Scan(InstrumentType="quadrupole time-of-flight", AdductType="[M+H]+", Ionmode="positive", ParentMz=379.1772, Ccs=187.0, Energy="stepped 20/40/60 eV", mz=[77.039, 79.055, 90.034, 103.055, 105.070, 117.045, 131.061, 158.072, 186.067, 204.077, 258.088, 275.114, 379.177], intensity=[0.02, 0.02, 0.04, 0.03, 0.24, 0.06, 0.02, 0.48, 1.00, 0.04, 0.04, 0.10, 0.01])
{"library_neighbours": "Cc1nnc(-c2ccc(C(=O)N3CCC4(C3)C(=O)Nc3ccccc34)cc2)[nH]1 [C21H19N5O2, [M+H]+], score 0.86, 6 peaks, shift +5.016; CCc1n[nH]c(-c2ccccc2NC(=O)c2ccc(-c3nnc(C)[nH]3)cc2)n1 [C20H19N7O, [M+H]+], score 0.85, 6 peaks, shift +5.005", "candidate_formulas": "C21H22N4O3 (+1.9 ppm), C18H29ClF2N2S (-2.3 ppm), C11H23FN10O2S (-2.9 ppm), C20H26O7 (+5.5 ppm); 88 CHNOPSFCl formulas within 10 ppm", "formula": "C21H22N4O3", "precursor_ion": "C21H23N4O3+", "fragments": "275.114 C13H15N4O3+, 258.088 C13H12N3O3+, 186.067 C10H8N3O+, 158.072 C9H8N3+, 105.070 C8H9+", "diagnostic_ions": "77.039 = phenyl", "name": "1-[(1-phenylethyl)carbamoyl]ethyl 3-(5-methyl-1H-1,2,4-triazol-3-yl)benzoate", "smiles": "Cc1nc(-c2cccc(C(=O)OC(C)C(=O)NC(C)c3ccccc3)c2)n[nH]1"}
